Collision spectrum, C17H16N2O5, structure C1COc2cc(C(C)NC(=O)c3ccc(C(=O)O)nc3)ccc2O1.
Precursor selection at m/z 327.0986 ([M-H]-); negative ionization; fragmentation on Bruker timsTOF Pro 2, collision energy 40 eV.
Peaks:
78.0355 (100), 121.0403 (15), 134.0247 (18), 135.0449 (88), 161.0604 (15), 212.0590 (21), 240.0541 (97), 283.1088 (40)
Ion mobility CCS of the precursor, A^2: 182.5
